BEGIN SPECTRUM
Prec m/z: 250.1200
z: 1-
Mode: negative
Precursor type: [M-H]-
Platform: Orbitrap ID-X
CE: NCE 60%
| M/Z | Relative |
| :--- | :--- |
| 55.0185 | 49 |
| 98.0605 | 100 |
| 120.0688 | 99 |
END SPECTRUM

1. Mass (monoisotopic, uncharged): 251.1270
2. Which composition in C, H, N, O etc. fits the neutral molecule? C12H17N3O3
3. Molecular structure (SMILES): CCN1C(=O)CC(C(=O)O)C1c1cnn(C)c1C
